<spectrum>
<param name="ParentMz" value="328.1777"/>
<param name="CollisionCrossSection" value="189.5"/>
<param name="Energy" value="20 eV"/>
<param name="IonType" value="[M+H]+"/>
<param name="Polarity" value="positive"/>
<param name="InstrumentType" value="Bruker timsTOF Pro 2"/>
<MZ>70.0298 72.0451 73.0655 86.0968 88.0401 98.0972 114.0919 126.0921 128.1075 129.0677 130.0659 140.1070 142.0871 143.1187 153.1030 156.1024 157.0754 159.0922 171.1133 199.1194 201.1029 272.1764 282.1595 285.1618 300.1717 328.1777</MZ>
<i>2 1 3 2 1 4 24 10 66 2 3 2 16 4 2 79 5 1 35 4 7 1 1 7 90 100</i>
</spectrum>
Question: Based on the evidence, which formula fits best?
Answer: C17H21N5O2
Question: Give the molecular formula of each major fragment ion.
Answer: 156.1024 C8H14NO2+; 142.0871 C7H12NO2+; 128.1075 C7H14NO+; 126.0921 C7H12NO+; 114.0919 C6H12NO+
Question: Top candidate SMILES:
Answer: c1(C=Cc2ccccc2)nnnn1CC(=O)N1CCOC(C)(C)C1
